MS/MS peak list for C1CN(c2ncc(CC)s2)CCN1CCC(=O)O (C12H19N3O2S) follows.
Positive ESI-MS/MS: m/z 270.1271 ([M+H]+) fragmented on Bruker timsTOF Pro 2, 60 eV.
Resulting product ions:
{"masses": [80.0503, 85.0111, 86.0069, 87.0275, 112.0098, 113.0176, 113.0305, 114.0379, 128.0537, 129.0486, 138.0253, 139.0328, 140.0418, 141.0484, 153.0491, 155.0651], "heights": [171, 176, 243, 263, 225, 238, 286, 268, 176, 174, 398, 446, 999, 539, 175, 750], "annotation": ["C5H6N+", "", "C3H4NS+", "", "C4H4N2S+", "C4H5N2S+", "C5H7NS+", "C5H8NS+", "", "C5H9N2S+", "C6H6N2S+", "C6H7N2S+", "C6H8N2S+", "C6H9N2S+", "C7H9N2S+", "C7H11N2S+"]}
